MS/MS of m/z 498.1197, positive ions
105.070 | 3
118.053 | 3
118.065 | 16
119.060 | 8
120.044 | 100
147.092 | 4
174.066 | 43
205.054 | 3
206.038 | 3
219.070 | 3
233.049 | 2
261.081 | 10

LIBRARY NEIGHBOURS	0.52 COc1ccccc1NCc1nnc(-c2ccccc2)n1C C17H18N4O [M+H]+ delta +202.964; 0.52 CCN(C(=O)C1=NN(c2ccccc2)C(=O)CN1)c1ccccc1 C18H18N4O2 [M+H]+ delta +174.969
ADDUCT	[M+H]+
NEUTRAL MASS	497.1126
FORMULA	C22H23N7OS3
FRAGMENTS	261.081 C12H13N4OS+
SMILES	c1(N)ccc(-c2nnc(SCC(=O)Nc3nnc(SCc4cccc(C)c4)s3)n2CC)cc1
INSTRUMENT	Orbitrap ID-X
COLLISION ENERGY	NCE 60%
